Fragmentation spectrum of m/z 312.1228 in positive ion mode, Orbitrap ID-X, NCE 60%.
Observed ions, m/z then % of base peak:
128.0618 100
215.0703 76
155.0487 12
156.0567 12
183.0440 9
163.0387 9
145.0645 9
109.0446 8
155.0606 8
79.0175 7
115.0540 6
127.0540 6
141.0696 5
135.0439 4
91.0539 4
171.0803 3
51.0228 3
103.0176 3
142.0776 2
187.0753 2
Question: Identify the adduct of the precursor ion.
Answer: [M+H]+
Question: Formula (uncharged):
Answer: C18H17NO4
Question: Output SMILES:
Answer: COC(=O)c1ccc(-c2ccc(CNCc3ccco3)o2)cc1
Question: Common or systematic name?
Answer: methyl 4-(5-{[(2-furylmethyl)amino]methyl}-2-furyl)benzoate
